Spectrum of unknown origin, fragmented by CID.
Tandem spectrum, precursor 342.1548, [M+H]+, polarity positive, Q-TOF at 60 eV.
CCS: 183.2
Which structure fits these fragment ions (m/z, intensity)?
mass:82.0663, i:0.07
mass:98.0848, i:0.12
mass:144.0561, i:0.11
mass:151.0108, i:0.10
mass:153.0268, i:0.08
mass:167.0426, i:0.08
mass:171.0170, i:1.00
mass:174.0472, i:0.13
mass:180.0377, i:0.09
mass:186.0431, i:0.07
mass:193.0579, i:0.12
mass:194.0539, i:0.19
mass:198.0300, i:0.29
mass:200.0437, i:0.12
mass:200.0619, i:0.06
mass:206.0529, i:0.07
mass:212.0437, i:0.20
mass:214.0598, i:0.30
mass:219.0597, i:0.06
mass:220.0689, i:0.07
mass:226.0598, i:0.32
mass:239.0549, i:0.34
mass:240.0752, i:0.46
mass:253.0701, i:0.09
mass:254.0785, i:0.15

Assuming [M+H]+, subtracting the adduct gives 342.1548 - 1.0073 = 341.1475 Da for the neutral.
42 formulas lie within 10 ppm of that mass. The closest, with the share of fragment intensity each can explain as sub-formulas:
C10H24FN7OS2 +2.2 ppm, 96%
C15H18F3N5O +3.5 ppm, 97%
C17H19N5O3 -3.7 ppm, 92%
C13H23N7S2 +5.5 ppm, 94%
C15H18F3N5O accounts for the largest share of fragment intensity and is selected (+3.5 ppm, RDBE 8).
Working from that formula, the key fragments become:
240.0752 C11H9F3N3+, loss of C4H10N2O
239.0549 C10H6F3N4+, loss of C5H13NO
226.0598 C10H7F3N3+, loss of C5H12N2O
214.0598 C9H7F3N3+, loss of C6H12N2O
212.0437 C9H5F3N3+, loss of C6H14N2O
200.0437 C8H5F3N3+, loss of C7H14N2O
171.0170 C7H2F3N2+, loss of C8H17N3O
144.0561 C8H6N3+, loss of C7H13F3N2O
98.0848 C5H10N2+, loss of C10H9F3N3O
Fragmentation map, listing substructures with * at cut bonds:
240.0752 *CCN(CC*)c1nc(C(F)(F)F)ccc1C#N
171.0170 *c1nc(C(F)(F)F)ccc1C#N
98.0848 *CN1CCN(*)CC1
We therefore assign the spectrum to CCNC(=O)CN1CCN(c2nc(C(F)(F)F)ccc2C#N)CC1, a compound of formula C15H18F3N5O.
